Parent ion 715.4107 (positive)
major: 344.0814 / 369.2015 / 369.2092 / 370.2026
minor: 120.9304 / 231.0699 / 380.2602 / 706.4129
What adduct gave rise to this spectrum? [2M+Na]+. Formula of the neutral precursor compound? C17H26N6O2. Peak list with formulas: 369.2015 C17H26N6NaO2+. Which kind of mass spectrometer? Bruker timsTOF Pro 2. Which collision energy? 40 eV. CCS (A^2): 249.3.
